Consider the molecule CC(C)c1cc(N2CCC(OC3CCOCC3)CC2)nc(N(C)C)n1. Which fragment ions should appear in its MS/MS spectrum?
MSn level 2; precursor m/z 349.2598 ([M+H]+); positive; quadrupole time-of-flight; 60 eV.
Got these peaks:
intense (> 30 %)	95.0605, 164.1187, 193.1455
moderate (5–30 %)	219.1606, 231.1609, 247.1919, 249.1715, 265.2024
CCS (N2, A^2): 196.7
